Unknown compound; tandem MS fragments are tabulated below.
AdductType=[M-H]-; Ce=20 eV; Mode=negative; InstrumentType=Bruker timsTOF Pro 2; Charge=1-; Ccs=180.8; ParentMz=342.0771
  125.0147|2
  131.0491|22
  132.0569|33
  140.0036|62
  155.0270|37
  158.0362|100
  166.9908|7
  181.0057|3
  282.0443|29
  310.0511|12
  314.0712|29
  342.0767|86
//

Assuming [M-H]-, what neutral mass results? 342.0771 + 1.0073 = 343.0844 Da.
formula_candidates=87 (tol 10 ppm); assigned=C16H14ClN5O2; error=+2.3 ppm; rdbe=12
Can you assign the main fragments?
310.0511 C15H9ClN5O-, loss of methanol (CH4O)
181.0057 C9H6ClO2-, loss of C7H7N5
166.9908 C8H4ClO2-, loss of C8H9N5
155.0270 C8H8ClO-, loss of C8H5N5O
131.0491 C9H7O-, loss of C7H6ClN5O
Spectrum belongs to 2-(5-chloro-2-methoxyphenyl)-N-[3-(1H-1,2,3,4-tetrazol-1-yl)phenyl]acetamide (C16H14ClN5O2); structure given as O(C)c1ccc(Cl)cc1CC(=O)Nc1cccc(-n2cnnn2)c1.
